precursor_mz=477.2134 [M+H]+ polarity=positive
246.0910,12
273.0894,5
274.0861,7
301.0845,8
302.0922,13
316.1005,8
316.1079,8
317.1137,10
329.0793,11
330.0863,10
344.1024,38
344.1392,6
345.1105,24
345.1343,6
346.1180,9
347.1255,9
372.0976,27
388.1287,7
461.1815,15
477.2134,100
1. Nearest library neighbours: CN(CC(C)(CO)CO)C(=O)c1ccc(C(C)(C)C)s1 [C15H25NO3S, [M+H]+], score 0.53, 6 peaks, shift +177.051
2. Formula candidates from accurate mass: C26H28N4O5 (+0.3 ppm), C32H26F2N2 (-0.6 ppm), C17H35Cl2FN6O4 (-4.1 ppm); 116 CHNOPSFCl formulas within 5 ppm
3. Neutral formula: C26H28N4O5
4. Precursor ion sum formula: C26H29N4O5+
5. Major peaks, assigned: 461.1815 C25H25N4O5+, 388.1287 C22H18N3O4+, 372.0976 C21H14N3O4+, 346.1180 C20H16N3O3+, 345.1343 C20H17N4O2+, 344.1392 C21H18N3O2+, 344.1024 C20H14N3O3+, 316.1079 C19H14N3O2+
6. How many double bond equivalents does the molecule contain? 15
7. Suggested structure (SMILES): COCCCNC(=O)c1cc(-c2ccc(OC)c(OC)c2)nc2n[nH]c(-c3ccc(OC)cc3)c12
8. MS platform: Orbitrap ID-X, MSn scans merged into one pseudo-MS2
9. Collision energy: NCE 20/40/60 merged
